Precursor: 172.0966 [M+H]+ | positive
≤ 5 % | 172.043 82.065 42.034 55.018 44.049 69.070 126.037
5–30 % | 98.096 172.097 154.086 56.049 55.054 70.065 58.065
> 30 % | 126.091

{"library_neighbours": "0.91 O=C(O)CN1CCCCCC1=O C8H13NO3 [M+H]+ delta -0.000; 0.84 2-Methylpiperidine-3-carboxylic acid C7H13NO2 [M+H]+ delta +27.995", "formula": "C8H13NO3", "fragments": "154.086 C8H12NO2+; 126.091 C7H12NO+; 98.096 C6H12N+", "smiles": "CC(C(=O)O)N1CCCCC1=O", "name": "2-(2-oxopiperidin-1-yl)propanoic acid", "instrument": "Orbitrap ID-X", "collision_energy": "merged NCE 15/20/30/60"}
